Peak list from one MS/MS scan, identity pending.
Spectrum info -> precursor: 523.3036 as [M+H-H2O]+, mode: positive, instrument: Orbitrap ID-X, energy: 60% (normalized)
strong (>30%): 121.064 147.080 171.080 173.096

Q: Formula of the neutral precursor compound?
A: C32H44O7
Q: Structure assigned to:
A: Ciclesonide
Q: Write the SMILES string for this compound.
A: CC(C)C(=O)OCC(=O)C12OC(C3CCCCC3)OC1CC1C3CCC4=CC(=O)C=CC4(C)C3C(O)CC12C
